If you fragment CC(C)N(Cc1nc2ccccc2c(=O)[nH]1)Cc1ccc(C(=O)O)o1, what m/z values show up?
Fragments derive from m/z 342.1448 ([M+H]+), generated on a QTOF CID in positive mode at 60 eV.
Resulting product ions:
strong (>30%): 79.0185 [C5H3O+] 97.0289 [C5H5O2+] 125.0237 [C6H5O3+]
medium (5-30%): 69.0342 [C4H5O+] 81.0342 [C5H5O+] 147.0558 [C8H7N2O+]
weak (<5%): 120.0445 [C7H6NO+] 129.0452 [C8H5N2+] 130.0289 [C8H4NO+] 132.0448 [C8H6NO+]
